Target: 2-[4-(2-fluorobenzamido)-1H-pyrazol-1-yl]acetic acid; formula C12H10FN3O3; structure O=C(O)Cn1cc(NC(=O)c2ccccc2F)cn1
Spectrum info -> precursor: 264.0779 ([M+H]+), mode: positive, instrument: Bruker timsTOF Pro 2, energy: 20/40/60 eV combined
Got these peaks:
[264.0781, 0.37] C12H11FN3O3+, [218.0730, 0.57] C11H9FN3O+, [190.0539, 0.10], [189.0464, 0.11] C10H6FN2O+, [162.0589, 0.07], [134.0404, 0.05], [123.0244, 1.00] C7H4FO+, [95.0294, 0.48] C6H4F+, [75.0233, 0.13] C6H3+
